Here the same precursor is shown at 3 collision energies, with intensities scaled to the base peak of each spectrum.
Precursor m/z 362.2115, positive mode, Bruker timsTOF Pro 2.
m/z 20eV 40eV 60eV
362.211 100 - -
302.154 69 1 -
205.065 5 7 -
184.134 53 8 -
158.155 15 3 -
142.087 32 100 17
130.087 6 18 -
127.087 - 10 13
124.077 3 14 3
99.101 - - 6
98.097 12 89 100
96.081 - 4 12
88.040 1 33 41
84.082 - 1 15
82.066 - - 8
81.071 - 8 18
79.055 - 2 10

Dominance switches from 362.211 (C16H32N3O4S+) to 98.097 (C6H12N+) across the collision energy range.
{"adduct": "[M+H]+", "formula": "C16H31N3O4S", "name": "N-[(1-methanesulfonylpyrrolidin-3-yl)methyl]-4-propoxyazepane-1-carboxamide", "smiles": "C(C)COC1CCCN(C(=O)NCC2CCN(S(C)(=O)=O)C2)CC1"}
